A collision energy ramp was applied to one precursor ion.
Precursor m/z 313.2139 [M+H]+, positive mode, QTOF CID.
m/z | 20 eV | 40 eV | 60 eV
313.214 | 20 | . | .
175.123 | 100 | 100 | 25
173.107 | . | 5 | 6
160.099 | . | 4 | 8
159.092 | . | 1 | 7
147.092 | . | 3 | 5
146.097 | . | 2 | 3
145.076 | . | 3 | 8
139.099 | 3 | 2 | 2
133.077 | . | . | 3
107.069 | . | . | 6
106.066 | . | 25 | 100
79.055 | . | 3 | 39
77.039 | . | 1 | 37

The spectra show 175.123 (C11H15N2+) as the strongest signal at low energy, with 106.066 (C7H8N+) taking its place at high energy.
Q: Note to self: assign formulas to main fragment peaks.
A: 175.123 C11H15N2+, 106.066 C7H8N+, 77.039 C6H5+
Q: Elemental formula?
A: C17H24N6
Q: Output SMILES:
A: CN(C)c1nccc(NCc2ccc(C)nc2N2CCCC2)n1
Q: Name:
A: N2,N2-dimethyl-N4-{[6-methyl-2-(pyrrolidin-1-yl)pyridin-3-yl]methyl}pyrimidine-2,4-diamine
